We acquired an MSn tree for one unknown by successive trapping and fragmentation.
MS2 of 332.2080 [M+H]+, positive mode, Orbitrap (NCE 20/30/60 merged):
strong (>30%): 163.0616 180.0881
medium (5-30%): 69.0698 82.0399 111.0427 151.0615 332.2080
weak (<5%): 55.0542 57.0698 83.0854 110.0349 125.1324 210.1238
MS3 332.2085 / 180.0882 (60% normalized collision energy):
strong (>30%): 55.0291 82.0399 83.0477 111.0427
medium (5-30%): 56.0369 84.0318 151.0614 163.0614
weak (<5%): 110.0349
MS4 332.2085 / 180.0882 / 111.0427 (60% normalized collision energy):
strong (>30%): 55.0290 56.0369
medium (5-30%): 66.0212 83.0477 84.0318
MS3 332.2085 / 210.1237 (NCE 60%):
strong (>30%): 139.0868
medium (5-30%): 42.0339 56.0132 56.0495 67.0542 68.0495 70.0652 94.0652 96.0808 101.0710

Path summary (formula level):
C17H26N5O2+, minus C10H16O gives C7H10N5O+
1. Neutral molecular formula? C17H25N5O2
2. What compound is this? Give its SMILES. CC(C)C1CCC(C(=O)NCCc2nnc3c(=O)[nH]ccn23)CC1
